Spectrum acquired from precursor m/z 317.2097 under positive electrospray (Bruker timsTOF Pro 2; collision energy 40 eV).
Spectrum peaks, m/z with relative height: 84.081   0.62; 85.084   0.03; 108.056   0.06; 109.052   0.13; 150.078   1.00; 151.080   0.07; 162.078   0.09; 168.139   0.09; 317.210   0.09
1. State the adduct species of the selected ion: [M+H]+
2. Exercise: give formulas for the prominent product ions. 168.139 C10H18NO+, 150.078 C6H8N5+, 84.081 C5H10N+
3. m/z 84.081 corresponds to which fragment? C5H10N+
4. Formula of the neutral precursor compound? C16H24N6O
5. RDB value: 8
6. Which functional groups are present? amide; aniline nitrogen; piperidine; pyrimidine
7. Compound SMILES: C(=O)(CC(C)C)N1CCC(Nc2cc(C)nc3ncnn23)CC1
